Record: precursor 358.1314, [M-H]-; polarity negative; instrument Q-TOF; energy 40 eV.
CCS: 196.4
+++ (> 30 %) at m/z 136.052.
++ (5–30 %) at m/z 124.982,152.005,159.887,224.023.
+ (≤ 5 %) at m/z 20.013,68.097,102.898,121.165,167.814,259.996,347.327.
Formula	C17H18FN5O3
Smiles	CC(NC(=O)Cn1cnc2c1c(=O)n(C)c(=O)n2C)c1ccc(F)cc1
Name	2-(1,3-dimethyl-2,6-dioxo-2,3,6,7-tetrahydro-1H-purin-7-yl)-N-[1-(4-fluorophenyl)ethyl]acetamide
